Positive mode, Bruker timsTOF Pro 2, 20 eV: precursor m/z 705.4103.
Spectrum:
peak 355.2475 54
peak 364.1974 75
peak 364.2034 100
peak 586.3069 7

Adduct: [2M+Na]+
Formula: C20H27N3O2
